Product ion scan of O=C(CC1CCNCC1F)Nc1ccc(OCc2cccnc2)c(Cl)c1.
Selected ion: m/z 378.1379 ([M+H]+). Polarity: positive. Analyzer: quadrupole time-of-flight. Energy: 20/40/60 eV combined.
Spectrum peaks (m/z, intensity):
M/Z|INTENSITY|Annotation
82.066|71|C5H8N+
93.058|100|
100.056|29|C5H7FN+
144.082|26|C7H11FNO+
199.087|37|C12H11N2O+
235.064|41|
358.132|96|C19H21ClN3O2+
378.138|54|C19H22ClFN3O2+
Ion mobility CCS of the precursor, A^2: 177.5
